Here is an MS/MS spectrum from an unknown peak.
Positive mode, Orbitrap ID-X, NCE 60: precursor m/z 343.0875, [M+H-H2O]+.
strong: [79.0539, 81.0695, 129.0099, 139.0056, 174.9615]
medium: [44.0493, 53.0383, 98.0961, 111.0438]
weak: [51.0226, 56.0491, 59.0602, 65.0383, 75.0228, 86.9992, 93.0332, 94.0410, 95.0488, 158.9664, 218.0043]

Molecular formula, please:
C15H21ClN2O4S
Candidate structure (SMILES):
CC(NS(=O)(=O)c1ccc(Cl)cc1)C(=O)NCC1(O)CCCC1
